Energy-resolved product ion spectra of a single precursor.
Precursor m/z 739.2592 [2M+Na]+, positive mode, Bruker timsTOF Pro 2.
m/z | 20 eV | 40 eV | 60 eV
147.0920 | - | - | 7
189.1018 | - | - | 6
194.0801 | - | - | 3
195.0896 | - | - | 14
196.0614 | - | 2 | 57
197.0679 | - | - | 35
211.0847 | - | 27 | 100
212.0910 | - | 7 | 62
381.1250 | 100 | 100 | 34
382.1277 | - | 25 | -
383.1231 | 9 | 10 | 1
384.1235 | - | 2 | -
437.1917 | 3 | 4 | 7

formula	C19H22N2O3S
smiles	CCc1ccc(S(=O)(=O)N2CCCc3cccc(NC(C)=O)c32)cc1
